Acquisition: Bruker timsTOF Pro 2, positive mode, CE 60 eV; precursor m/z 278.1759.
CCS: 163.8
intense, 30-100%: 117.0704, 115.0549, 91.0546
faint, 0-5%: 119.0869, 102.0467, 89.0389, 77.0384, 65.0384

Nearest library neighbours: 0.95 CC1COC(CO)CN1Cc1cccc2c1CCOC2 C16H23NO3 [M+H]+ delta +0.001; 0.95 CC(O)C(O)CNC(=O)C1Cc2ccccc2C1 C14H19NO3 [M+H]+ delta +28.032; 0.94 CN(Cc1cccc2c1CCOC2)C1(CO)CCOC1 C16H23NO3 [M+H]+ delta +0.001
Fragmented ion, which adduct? [M+H]+
What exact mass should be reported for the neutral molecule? 277.1678
Molecular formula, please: C16H23NO3
Q: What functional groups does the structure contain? alcohol, methoxy, tertiary amine, benzene ring, pyrrolidine
Output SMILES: COC1CC(CO)N(Cc2cccc3c2CCOC3)C1
